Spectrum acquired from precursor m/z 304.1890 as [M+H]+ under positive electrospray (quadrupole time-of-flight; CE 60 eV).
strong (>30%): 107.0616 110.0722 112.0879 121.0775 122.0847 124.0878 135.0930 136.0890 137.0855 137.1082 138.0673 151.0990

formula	C14H21N7O
smiles	CCc1nnc2n1CCN(CC(=O)Nc1cc(C)nn1C)C2
